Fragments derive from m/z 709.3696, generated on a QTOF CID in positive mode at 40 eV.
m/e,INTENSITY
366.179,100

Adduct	[2M+Na]+
Formula	C19H25N3O3
